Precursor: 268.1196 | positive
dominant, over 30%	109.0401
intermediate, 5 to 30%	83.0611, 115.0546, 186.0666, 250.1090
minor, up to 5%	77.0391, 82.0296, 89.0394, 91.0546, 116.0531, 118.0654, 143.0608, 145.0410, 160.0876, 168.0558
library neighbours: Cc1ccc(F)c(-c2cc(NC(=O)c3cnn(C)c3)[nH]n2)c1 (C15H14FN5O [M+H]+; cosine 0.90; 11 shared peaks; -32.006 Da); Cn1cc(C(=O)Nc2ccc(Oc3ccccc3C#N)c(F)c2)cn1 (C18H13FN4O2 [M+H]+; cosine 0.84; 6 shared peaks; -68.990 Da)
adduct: [M+H]+
formula: C14H13N5O
fragments: 250.1090 C14H12N5+, 186.0666 C10H8N3O+, 109.0401 C5H5N2O+, 83.0611 C4H7N2+
smiles: Cn1cc(C(=O)Nc2cc(-c3ccccc3)n[nH]2)cn1
instrument: Bruker timsTOF Pro 2
collision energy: 40 eV
ccs: 165.9
